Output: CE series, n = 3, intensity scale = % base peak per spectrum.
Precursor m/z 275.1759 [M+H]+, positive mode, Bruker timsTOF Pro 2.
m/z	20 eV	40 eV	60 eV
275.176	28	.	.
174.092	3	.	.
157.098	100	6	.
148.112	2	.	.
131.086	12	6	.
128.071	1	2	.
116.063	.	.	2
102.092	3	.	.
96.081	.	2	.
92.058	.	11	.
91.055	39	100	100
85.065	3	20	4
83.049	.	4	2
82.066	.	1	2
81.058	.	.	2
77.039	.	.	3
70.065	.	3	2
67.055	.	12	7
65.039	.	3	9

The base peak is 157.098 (C7H13N2O2+) when the collision energy is low and 91.055 (C7H7+) when it is high.
formula: C16H22N2O2
smiles: CC1CN(C(=O)NC2CCCOC2)C1c1ccccc1
name: 3-methyl-N-(oxan-3-yl)-2-phenylazetidine-1-carboxamide
